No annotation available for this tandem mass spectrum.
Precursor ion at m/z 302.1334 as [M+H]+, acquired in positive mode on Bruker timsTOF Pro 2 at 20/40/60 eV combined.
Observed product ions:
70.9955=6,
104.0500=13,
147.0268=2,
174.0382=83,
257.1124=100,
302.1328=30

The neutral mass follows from [M+H]+ as 302.1334 - 1.0073 = 301.1261 Da.
32 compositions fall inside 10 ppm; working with C16H19N3OS (+4.1 ppm; RDBE 9).
Fragments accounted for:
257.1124 C15H17N2S+, loss of formamide (or NH3 + CO) (CH3NO)
174.0382 C10H8NS+, loss of C6H12N2O
104.0500 C7H6N+, loss of C9H14N2OS
Fragment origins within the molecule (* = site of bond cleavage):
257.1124 *C1CCCCN1Cc1csc(-c2ccccc2)n1
174.0382 *Cc1csc(-c2ccccc2)n1
With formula C16H19N3OS, the structure that explains the spectrum is NC(=O)C1CCCCN1Cc1csc(-c2ccccc2)n1.
